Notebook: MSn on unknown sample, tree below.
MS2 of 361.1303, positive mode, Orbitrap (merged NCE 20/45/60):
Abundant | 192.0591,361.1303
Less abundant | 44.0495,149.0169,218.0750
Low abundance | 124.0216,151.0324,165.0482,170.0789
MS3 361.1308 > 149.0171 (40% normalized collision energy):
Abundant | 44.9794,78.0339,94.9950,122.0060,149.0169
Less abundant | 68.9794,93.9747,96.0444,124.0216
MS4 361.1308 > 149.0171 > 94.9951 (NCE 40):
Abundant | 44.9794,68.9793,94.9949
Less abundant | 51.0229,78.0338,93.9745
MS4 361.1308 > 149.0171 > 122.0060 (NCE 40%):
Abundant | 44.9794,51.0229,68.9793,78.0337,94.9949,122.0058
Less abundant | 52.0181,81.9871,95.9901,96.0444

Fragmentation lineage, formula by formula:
C15H20F3N4OS+ -(C8H15F3N2O)-> C7H5N2S+ -(C2H2N2)-> C5H3S+
C15H20F3N4OS+ -(C8H15F3N2O)-> C7H5N2S+ -(CHN)-> C6H4NS+
Which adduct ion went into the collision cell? [M+H]+
Formula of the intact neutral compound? C15H19F3N4OS
Please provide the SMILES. Cc1cc2c(N3CCN(CC(C)(O)C(F)(F)F)CC3)ncnc2s1
